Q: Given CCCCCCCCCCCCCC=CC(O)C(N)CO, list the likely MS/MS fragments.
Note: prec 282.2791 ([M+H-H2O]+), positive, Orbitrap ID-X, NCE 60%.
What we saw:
|| mz || Relative intensity || ion ||
|| 55.054 || 100 || C4H7+ ||
|| 56.049 || 71 || C3H6N+ ||
|| 57.070 || 32 || C4H9+ ||
|| 67.054 || 48 || C5H7+ ||
|| 69.069 || 33 || C5H9+ ||
|| 79.054 || 23 || C6H7+ ||
|| 81.069 || 24 || C6H9+ ||
